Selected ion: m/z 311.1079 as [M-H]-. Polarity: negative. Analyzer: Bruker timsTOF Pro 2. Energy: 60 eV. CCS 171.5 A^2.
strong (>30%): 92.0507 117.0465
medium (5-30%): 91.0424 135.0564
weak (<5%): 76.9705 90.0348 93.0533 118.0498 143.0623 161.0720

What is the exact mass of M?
312.1144
Ion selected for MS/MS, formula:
C14H19N2O4S-
Fragment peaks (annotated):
135.0564 C7H7N2O-; 117.0465 C7H5N2-; 92.0507 C6H6N-; 91.0424 C6H5N-
Q: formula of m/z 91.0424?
C6H5N-
Anyone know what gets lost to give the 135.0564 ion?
C7H12O3S
From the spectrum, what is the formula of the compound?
C14H20N2O4S
Structure, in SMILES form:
CS(=O)(=O)Nc1ccccc1C(=O)NC1CCC(O)CC1
